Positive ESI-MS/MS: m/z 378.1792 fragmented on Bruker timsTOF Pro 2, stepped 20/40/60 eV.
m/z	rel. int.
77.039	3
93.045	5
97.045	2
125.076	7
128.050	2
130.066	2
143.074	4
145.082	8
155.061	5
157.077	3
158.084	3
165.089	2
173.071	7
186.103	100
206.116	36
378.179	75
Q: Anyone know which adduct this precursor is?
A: [M+H]+
Q: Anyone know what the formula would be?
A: C20H22F3N3O
Q: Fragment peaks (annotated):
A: 206.116 C10H15F3N+; 173.071 C10H9N2O+; 145.082 C8H11F2+; 125.076 C8H10F+; 93.045 C5H5N2+
Q: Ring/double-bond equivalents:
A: 10
Q: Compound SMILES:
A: CN(C(=O)CC1CCC(C(F)(F)F)CC1)c1ccc(-c2ccccc2)nn1
